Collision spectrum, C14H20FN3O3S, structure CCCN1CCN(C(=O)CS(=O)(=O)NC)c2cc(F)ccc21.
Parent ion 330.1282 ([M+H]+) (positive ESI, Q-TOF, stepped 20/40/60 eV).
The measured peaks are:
|mass/charge|I|label|
|-----|-----|-----|
|235.1248|1.00|C13H16FN2O+|
|165.0824|0.64|C9H10FN2+|
|330.1285|0.28|C14H21FN3O3S+|
|194.1216|0.24||
|136.0559|0.22|C8H7FN+|
|151.0710|0.18||
|193.0988|0.17||
|207.1297|0.16|C12H16FN2+|
